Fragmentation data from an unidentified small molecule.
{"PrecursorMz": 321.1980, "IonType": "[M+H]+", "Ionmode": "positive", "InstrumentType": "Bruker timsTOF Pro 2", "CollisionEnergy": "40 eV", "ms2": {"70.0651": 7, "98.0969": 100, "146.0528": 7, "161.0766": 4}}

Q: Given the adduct [M+H]+, what is the neutral mass? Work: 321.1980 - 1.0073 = 320.1907 Da.
Entry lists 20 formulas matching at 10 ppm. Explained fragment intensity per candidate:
C18H25FN2O2 +2.2 ppm, 100%
C10H24N8O4 -4.1 ppm, 100%
C13H23F3N6 -9.1 ppm, 97%
Although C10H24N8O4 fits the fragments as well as C18H25FN2O2 does, the formula is C18H25FN2O2 (+2.2 ppm, RDBE 7).
Interpretation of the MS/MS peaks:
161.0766 C11H10F+, loss of C7H16N2O2
146.0528 C10H7F+, loss of C8H19N2O2
98.0969 C6H12N+, loss of C12H14FNO2
70.0651 C4H8N+, loss of C14H18FNO2
Interpreted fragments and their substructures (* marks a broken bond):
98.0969 *CN(CC)C1CC1
Record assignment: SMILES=CCN(CC(=O)NCC1CCOC1c1ccc(F)cc1)C1CC1; formula=C18H25FN2O2
